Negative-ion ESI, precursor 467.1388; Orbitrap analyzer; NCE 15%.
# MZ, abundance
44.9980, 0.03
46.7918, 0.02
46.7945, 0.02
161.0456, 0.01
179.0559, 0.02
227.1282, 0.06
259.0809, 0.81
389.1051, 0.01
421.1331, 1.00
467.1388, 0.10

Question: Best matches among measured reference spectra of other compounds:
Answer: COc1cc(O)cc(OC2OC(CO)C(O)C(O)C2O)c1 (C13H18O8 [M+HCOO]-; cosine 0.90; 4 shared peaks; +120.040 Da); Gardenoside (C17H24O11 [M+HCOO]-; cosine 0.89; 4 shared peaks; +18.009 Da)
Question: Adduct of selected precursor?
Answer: [M+HCOO]-
Question: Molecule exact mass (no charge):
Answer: 422.1424
Question: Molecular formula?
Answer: C17H26O12
Question: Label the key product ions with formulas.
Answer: 421.1331 C17H25O12-; 259.0809 C11H15O7-
Question: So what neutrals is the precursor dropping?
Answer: CH2O2 (formic acid from the adduct) to 421.1331
Question: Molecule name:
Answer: Lamalbid
Question: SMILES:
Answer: O1C=C(C(=O)OC)C2C(O)C(O)C(C)(O)C2C1OC1OC(CO)C(O)C(O)C1O
